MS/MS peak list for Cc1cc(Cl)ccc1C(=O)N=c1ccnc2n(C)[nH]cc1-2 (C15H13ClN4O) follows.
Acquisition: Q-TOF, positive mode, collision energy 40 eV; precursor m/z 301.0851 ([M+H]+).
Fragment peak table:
strong (>30%): 125.0158 153.0106
medium (5-30%): 150.0667
weak (<5%): 89.0393 99.0002 149.0828
